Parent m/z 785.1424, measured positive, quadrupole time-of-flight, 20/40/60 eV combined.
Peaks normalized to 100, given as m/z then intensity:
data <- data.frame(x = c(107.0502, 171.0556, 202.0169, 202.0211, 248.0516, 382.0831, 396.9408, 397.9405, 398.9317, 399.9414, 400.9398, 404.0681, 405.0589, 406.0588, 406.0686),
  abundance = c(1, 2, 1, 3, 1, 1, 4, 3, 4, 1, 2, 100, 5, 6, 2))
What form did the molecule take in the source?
[2M+Na]+
Molecular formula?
C17H14F3N3O2S
2D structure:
COc1ccc2nc(SC(C)C(=O)Nc3ccc(F)c(F)c3F)[nH]c2c1
